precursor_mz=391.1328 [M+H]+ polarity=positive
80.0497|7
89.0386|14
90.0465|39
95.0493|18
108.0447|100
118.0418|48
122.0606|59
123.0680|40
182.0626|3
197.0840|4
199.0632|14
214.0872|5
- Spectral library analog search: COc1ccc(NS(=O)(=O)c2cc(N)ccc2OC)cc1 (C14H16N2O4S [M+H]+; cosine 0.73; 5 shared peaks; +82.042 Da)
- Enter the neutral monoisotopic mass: 390.1249
- Formula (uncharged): C19H22N2O5S
- Peak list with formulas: 123.0680 C7H9NO+, 122.0606 C7H8NO+, 118.0418 C8H6O+, 108.0447 C6H6NO+, 90.0465 C7H6+
- Structure, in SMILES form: C(=O)(c1ccc(C)c(S(=O)(=O)Nc2ccc(OC)cc2)c1)N1CCOCC1
- Which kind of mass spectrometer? Bruker timsTOF Pro 2
- CE: 60 eV
- CCS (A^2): 186.7
